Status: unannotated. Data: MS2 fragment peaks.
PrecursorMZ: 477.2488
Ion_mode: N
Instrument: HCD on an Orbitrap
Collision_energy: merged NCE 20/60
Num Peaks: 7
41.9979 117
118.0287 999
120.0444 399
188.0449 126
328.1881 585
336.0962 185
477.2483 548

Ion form [M-H]-; neutral M computed as 477.2488 + 1.0073 = 478.2561.
Mass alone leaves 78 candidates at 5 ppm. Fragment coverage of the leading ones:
C20H31FN10O3 -0.8 ppm, 100%
C21H35N8O3P -1.9 ppm, 100%
C27H34N4O4 -4.0 ppm, 100%
Tie-break: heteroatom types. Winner C27H34N4O4 (-4.0 ppm, RDBE 13); runner-up C20H31FN10O3 needs more element kinds.
Consistent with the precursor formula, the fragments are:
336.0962 C18H14N3O4-, loss of C9H19N
328.1881 C18H24N4O2-, loss of C9H9O2
188.0449 C9H6N3O2-, loss of C18H27NO2
41.9979 CNO-, loss of C26H33N3O3; cyanate
Substructures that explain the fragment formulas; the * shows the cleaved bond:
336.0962 *CNC(=O)c1ccc2c(=O)n(Cc3ccc(OC)cc3)c(=O)[nH]c2c1
In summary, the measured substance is CCC1CCCCN1CCCNC(=O)c1ccc2c(=O)n(Cc3ccc(OC)cc3)c(=O)[nH]c2c1, of composition C27H34N4O4.
Note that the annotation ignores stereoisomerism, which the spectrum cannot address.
